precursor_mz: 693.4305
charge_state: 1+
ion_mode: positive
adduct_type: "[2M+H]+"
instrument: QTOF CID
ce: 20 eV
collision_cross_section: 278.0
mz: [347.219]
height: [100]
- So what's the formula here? C17H26N6O2
- Annotate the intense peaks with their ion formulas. 347.219 C17H27N6O2+
- What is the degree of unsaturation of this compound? 8
